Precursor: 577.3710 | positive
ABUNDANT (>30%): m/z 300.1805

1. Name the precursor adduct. [2M+Na]+
2. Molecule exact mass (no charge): 277.1903
3. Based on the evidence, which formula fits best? C14H23N5O
4. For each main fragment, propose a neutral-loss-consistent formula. 300.1805 C14H23N5NaO+
5. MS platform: Bruker timsTOF Pro 2
6. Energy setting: stepped 20/40/60 eV
7. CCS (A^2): 241.7
